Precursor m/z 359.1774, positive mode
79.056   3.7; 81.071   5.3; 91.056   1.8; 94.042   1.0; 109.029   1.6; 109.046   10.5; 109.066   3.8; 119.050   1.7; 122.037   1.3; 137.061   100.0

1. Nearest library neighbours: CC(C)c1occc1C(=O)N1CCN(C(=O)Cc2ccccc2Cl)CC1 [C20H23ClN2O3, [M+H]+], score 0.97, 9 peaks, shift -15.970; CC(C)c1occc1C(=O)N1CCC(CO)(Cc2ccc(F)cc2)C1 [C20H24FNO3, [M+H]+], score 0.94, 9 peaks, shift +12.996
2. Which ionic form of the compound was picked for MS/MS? [M+H]+
3. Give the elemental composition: C20H23FN2O3
4. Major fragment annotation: 109.046 C7H6F+; 81.071 C6H9+
5. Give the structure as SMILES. C(=O)(Cc1ccccc1F)N1CCN(C(=O)c2ccoc2C(C)C)CC1
6. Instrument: Bruker timsTOF Pro 2
7. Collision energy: 40 eV
8. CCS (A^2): 185.2
